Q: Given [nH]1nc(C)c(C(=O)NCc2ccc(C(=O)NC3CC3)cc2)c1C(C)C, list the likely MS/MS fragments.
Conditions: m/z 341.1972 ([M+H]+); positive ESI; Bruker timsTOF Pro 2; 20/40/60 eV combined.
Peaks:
[83.061,7] (C4H7N2+)
[90.047,3] (C7H6+)
[95.061,4]
[118.042,3] (C6H4N3+)
[123.056,8] (C6H7N2O+)
[123.093,5] (C7H11N2+)
[125.108,6] (C7H13N2+)
[128.063,5]
[129.071,8]
[133.077,5] (C8H9N2+)
[136.064,4] (C7H8N2O+)
[146.097,3] (C10H12N+)
[151.088,100] (C8H11N2O+)
[284.140,93] (C16H18N3O2+)
[341.198,12] (C19H25N4O2+)
Collision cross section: 182.3
